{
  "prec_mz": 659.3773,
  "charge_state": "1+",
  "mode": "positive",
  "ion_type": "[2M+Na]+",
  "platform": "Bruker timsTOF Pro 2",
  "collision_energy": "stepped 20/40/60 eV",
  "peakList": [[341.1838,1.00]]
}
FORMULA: C18H26N2O3
SMILES: COc1ccc(NC(=O)CCN2CCOC3CCCCC32)cc1
NAME: N-(4-methoxyphenyl)-3-(octahydro-2H-1,4-benzoxazin-4-yl)propanamide
